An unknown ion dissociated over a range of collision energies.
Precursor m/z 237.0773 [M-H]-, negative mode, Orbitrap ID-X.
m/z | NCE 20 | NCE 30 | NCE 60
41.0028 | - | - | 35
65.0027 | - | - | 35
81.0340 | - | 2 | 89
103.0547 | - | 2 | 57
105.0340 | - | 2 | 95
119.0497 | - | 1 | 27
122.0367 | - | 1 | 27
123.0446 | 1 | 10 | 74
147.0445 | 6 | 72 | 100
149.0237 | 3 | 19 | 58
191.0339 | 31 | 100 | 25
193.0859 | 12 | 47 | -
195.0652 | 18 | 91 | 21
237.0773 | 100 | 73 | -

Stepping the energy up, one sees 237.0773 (C12H13O5-) lose its lead to 147.0445 (C9H7O2-).
{"formula": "C12H14O5", "np_class": "Polyketides; Aromatic polyketides; Aromatic polyketides with side chains", "smiles": "CCOC(=O)Cc1cc(O)cc(O)c1C(C)=O", "name": "Curvulin", "main_family": "Pleosporaceae"}
